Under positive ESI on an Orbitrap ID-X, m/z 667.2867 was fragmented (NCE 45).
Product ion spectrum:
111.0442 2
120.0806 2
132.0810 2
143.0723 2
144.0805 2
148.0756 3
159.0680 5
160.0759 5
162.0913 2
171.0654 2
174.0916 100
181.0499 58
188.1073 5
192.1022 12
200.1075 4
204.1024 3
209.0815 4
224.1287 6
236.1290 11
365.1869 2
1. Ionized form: [M+H]+
2. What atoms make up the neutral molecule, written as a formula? C35H42N2O11
3. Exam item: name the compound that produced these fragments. syrosingopine
4. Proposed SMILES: c1cc2c3c([nH]c2cc1OC)C1CC2C(CC(OC(=O)c4cc(OC)c(OC(=O)OCC)c(OC)c4)C(OC)C2C(=O)OC)CN1CC3
